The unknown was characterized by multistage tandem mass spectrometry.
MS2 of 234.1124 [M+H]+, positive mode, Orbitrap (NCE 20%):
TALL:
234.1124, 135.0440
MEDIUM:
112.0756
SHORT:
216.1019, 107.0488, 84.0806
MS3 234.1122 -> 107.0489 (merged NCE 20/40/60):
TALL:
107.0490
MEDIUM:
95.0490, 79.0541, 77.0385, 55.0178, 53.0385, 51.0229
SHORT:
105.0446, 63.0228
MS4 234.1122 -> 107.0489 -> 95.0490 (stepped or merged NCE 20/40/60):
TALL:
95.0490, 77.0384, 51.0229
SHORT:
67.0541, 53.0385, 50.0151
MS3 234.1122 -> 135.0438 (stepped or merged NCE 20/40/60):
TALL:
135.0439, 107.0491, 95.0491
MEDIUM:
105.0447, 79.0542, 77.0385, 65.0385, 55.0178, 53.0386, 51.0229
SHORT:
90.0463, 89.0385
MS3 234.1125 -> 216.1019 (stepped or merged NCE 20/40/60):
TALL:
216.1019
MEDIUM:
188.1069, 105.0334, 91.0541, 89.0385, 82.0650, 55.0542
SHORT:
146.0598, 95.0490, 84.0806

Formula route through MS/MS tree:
C13H16NO3+ -(C6H9NO2)-> C7H7O+ -(C)-> C6H7O+
C13H16NO3+ -(C5H9NO)-> C8H7O2+
C13H16NO3+ -(H2O)-> C13H14NO2+
Question: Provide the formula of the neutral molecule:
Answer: C13H15NO3
Question: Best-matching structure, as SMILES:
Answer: c1cc(CN2CCCCC2=O)ccc1C(=O)O
